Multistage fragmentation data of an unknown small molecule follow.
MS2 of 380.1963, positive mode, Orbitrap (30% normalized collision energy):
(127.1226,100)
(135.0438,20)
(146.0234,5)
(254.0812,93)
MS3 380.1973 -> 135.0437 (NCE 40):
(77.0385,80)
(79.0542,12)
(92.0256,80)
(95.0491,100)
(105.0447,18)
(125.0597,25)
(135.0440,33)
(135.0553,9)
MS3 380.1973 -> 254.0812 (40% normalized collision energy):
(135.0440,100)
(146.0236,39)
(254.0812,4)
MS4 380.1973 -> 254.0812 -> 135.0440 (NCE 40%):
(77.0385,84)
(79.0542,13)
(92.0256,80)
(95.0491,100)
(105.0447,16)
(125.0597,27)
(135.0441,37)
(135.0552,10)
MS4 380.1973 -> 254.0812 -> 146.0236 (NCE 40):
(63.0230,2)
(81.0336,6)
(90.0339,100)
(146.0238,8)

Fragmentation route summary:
C22H26N3O3+ -(C14H19N3O)-> C8H7O2+
C22H26N3O3+ -(C7H14N2)-> C15H12NO3+ -(C7H5NO)-> C8H7O2+
C22H26N3O3+ -(C7H14N2)-> C15H12NO3+ -(C7H8O)-> C8H4NO2+
{"adduct": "[M+H]+", "formula": "C22H25N3O3", "smiles": "c1(C(=O)N2CCN3CCCC3C2)ccccc1NC(=O)c1ccc(OC)cc1"}
